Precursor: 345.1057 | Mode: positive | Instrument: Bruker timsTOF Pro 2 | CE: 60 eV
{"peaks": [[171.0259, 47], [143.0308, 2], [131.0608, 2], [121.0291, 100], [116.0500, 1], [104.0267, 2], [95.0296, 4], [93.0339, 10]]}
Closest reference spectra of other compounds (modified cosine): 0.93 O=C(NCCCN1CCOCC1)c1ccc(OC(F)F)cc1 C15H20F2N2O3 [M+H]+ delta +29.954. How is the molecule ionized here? [M+H]+. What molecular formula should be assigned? C18H14F2N2O3. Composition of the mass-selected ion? C18H15F2N2O3+. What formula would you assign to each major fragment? 171.0259 C8H5F2O2+, 95.0296 C6H4F+, 93.0339 C6H5O+. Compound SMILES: Cc1ncc(-c2ccc(NC(=O)c3ccc(OC(F)F)cc3)cc2)o1. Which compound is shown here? 4-(difluoromethoxy)-N-[4-(2-methyl-1,3-oxazol-5-yl)phenyl]benzamide.
